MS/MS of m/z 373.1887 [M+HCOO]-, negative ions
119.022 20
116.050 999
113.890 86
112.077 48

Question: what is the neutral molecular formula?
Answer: C18H24N4O2
Question: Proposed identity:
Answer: 3-(2-hydroxycyclohexyl)-1-{1-[2-(1H-pyrazol-1-yl)phenyl]ethyl}urea
Question: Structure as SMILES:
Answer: CC(NC(=O)NC1CCCCC1O)c1ccccc1-n1cccn1
Question: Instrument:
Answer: Bruker timsTOF Pro 2
Question: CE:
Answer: 60 eV
Question: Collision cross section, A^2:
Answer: 194.5
